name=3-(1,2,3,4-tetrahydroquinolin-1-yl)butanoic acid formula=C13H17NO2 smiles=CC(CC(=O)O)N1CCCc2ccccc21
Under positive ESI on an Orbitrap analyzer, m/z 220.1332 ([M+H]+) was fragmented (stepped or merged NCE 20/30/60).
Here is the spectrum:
91.054 <53> (C7H7+), 106.065 <273> (C7H8N+), 117.057 <32> (C8H7N+), 118.065 <109> (C8H8N+), 130.065 <27> (C9H8N+), 131.073 <21> (C9H9N+), 132.081 <773> (C9H10N+), 133.089 <675> (C9H11N+), 134.096 <231> (C9H12N+), 160.112 <999> (C11H14N+), 176.118 <40>, 220.133 <543> (C13H18NO2+)
